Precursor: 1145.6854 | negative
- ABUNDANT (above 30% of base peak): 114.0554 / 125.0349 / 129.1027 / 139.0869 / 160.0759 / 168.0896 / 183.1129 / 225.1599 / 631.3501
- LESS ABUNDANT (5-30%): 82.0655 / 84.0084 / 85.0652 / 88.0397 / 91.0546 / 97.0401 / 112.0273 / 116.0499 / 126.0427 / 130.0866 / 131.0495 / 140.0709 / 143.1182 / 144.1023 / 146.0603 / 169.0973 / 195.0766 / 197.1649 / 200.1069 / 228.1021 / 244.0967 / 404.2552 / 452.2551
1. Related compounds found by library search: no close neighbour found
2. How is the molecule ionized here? [M+HCOO]-
3. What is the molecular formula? C60H92N8O11
4. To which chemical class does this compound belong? Organic acids and derivatives / Peptidomimetics
5. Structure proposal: CCC(C)C1NC(=O)C2CCCN2C(=O)C(Cc2ccccc2)N(C)C(=O)C(Cc2ccccc2)NC(=O)C(C(C)C)N(C)C(=O)C(C(C)CC)OC(=O)C(C(C)(C)O)N(C)C(=O)C(CC(C)C)NC(=O)C(C(C)C)N(C)C1=O
6. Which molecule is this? Aureobasidin A
7. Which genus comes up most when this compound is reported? Aureobasidium
8. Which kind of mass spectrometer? Orbitrap ID-X
9. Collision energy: stepped or merged NCE 15/20/60
